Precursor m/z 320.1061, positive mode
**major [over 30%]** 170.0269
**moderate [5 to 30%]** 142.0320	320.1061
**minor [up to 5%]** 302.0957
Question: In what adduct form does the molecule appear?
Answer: [M+H]+
Question: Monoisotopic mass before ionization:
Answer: 319.0991
Question: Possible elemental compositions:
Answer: C15H17N3O3S (-0.7 ppm), C23H13NO (-2.8 ppm), C10H17F4N3O2S (+3.3 ppm); 30 CHNOPSFCl formulas within 5 ppm
Question: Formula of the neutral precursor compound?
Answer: C15H17N3O3S
Question: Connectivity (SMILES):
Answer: CC(=O)Nc1ccc(NC(=O)CSc2nc(C)c(C)o2)cc1
Question: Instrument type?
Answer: Orbitrap ID-X
Question: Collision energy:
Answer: NCE 20
